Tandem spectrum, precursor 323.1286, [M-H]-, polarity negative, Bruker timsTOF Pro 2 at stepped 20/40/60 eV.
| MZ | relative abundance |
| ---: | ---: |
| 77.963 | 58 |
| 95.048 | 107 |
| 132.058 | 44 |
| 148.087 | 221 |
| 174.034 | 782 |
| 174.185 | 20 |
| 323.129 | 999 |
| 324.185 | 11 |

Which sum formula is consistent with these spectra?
C13H20N6O2S
Known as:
1-[(1,2-dimethyl-1H-imidazol-4-yl)sulfonyl]-2-(5-methyl-1H-1,2,4-triazol-3-yl)piperidine
Please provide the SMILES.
Cc1nc(C2CCCCN2S(=O)(=O)c2cn(C)c(C)n2)n[nH]1
